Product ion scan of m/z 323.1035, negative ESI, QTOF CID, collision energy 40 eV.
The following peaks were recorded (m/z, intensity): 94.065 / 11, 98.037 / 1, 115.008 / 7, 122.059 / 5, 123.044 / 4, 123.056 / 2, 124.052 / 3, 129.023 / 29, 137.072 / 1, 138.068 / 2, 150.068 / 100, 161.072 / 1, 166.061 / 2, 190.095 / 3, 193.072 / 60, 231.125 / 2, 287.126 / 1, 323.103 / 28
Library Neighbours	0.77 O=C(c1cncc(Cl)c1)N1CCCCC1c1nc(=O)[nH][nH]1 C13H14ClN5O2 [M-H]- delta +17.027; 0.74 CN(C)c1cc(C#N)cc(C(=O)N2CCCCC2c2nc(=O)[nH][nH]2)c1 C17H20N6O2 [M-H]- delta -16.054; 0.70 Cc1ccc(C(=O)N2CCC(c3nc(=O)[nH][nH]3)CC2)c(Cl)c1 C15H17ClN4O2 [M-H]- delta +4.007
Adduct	[M-H]-
Neutral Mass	324.1102
Candidate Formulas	C13H17ClN6O2 (+1.9 ppm), C12H17N6O3P (+2.5 ppm), C15H17FN2O5 (-4.2 ppm), C18H19ClF2O (+4.7 ppm); 64 CHNOPSFCl formulas within 10 ppm
Formula	C13H17ClN6O2
Precursor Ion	C13H16ClN6O2-
Smiles	Cc1c(Cl)c(C(=O)N2CCCCC2c2nc(=O)[nH][nH]2)nn1C
